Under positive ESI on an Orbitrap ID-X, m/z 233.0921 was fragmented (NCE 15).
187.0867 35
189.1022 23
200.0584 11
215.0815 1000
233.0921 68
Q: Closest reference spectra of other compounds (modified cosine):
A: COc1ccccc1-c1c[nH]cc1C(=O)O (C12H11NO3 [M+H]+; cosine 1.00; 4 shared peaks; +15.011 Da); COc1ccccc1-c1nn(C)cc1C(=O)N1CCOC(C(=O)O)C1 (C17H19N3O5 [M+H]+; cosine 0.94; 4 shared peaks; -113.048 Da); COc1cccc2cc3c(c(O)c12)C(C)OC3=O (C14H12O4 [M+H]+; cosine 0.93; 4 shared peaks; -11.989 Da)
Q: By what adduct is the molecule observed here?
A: [M+H]+
Q: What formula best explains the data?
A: C12H12N2O3
Q: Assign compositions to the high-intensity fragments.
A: 215.0815 C12H11N2O2+; 187.0867 C11H11N2O+
Q: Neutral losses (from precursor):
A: H2O (water) to 215.0815; CH2O2 (formic acid (or H2O + CO)) to 187.0867
Q: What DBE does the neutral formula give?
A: 8
Q: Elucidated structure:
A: COc1ccccc1-c1nn(C)cc1C(=O)O
